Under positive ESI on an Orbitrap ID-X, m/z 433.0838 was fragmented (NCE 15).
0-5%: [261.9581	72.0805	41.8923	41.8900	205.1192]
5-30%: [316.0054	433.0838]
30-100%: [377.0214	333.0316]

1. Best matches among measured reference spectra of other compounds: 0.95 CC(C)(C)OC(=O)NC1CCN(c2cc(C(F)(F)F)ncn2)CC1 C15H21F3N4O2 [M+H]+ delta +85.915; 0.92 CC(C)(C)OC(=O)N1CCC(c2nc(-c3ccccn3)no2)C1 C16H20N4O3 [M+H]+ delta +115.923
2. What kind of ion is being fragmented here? [M+H]+
3. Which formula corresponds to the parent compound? C14H21IN6O2
4. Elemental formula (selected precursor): C14H22IN6O2+
5. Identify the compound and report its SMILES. CC(C)(C)OC(=O)NCCCCn1nc(I)c2c(N)ncnc21
6. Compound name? tert-Butyl (4-(4-amino-3-iodo-1H-pyrazolo[3,4-d]pyrimidin-1-yl)butyl)carbamate
